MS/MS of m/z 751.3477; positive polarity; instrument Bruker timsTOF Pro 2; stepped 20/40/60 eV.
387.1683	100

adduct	[2M+Na]+
formula	C22H24N2O3
